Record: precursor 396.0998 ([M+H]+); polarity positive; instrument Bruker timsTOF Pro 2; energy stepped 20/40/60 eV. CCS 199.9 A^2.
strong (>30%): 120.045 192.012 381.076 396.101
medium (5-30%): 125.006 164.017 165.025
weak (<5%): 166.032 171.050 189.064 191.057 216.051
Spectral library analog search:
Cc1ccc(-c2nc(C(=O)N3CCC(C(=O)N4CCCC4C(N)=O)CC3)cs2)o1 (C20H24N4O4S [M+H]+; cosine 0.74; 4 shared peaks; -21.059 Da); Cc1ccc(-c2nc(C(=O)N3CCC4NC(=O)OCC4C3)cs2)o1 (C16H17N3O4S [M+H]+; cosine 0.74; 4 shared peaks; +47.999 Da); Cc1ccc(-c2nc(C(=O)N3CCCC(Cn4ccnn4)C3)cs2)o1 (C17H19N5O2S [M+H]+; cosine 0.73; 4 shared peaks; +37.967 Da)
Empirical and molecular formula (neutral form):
C18H16F3N3O2S
MS2 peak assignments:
381.076 C17H14F3N3O2S+; 192.012 C9H6NO2S+; 165.025 C8H3F2N2+
Please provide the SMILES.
Cc1ccc(-c2nc(C(=O)Nc3ccc(N(C)C)cc3C(F)(F)F)cs2)o1
What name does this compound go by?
N-[4-(dimethylamino)-2-(trifluoromethyl)phenyl]-2-(5-methylfuran-2-yl)-1,3-thiazole-4-carboxamide
